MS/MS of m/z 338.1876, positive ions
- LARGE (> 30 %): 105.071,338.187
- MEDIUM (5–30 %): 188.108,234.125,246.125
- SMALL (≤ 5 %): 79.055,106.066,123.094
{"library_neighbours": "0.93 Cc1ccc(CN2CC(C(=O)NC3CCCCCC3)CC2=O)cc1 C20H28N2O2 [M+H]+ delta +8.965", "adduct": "[M+H]+", "formula": "C20H23N3O2", "fragments": "246.125 C13H16N3O2+, 234.125 C12H16N3O2+, 188.108 C12H14NO+, 105.071 C8H9+", "smiles": "Cc1ccc(CN2C(=O)CCC2C(=O)NC(C)c2ccccn2)cc1", "instrument": "Bruker timsTOF Pro 2", "collision_energy": "20 eV"}
